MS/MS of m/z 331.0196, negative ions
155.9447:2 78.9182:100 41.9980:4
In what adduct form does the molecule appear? [M-H]-. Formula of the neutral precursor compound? C14H13BrN4O. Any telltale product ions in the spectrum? 78.9182 = bromide; 41.9980 = cyanate. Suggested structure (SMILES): O=C(NC1CN(c2ccccn2)C1)c1cncc(Br)c1. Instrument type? Orbitrap ID-X. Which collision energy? NCE 60%.
